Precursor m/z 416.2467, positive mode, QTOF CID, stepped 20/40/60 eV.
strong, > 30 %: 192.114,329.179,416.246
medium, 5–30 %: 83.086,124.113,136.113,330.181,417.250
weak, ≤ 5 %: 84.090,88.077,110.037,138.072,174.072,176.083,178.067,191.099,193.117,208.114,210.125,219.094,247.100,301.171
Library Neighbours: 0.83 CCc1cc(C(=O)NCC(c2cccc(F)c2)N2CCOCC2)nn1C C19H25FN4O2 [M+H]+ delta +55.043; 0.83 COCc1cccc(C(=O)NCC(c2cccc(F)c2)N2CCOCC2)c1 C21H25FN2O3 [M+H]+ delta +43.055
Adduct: [M+H]+
Neutral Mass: 415.2384
Formula: C22H30FN5O2
Smiles: Cc1c(C(=O)NCC(c2cccc(F)c2)N2CCOCC2)nnn1CC1CCCC1
